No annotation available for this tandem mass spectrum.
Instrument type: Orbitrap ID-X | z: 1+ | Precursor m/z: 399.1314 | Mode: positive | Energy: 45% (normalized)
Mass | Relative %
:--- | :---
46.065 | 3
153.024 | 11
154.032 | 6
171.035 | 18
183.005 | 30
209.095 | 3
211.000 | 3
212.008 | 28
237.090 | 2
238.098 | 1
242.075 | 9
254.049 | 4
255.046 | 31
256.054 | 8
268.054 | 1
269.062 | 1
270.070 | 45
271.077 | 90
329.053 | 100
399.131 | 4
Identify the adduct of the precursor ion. [M+H]+. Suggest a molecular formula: C20H22N4OS2. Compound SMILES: CCCCCSc1nnc2n(-c3ccccc3)c(=O)c3c(C)c(C)sc3n12.
